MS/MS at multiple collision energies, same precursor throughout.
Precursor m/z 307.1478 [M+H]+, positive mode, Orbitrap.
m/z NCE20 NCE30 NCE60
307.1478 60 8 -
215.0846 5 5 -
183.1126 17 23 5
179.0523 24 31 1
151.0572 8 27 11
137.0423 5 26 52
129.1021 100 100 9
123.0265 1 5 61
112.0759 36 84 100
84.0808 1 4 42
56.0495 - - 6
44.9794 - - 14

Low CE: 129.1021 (C6H13N2O+) most intense. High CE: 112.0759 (C6H10NO+) most intense.
1. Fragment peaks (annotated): 183.1126 C9H15N2O2+; 179.0523 C10H11OS+; 151.0572 C9H11S+; 137.0423 C8H9S+; 129.1021 C6H13N2O+; 123.0265 C7H7S+; 112.0759 C6H10NO+; 84.0808 C5H10N+
2. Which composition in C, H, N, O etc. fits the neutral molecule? C16H22N2O2S
3. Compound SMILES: Cc1ccc(SCCC(=O)N2CCC(C(N)=O)CC2)cc1
4. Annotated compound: 1-(3-p-Tolylsulfanyl-propionyl)-piperidine-4-carboxylic acid amide
